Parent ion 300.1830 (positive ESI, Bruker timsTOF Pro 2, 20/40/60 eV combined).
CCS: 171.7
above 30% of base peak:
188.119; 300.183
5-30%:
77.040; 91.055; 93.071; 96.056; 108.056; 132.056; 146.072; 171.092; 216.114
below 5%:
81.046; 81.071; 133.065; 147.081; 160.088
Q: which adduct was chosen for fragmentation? [M+H]+
Identify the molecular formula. C16H21N5O
Report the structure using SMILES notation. CC(C)c1noc(C23CCCC2CN(c2cccnn2)C3)n1
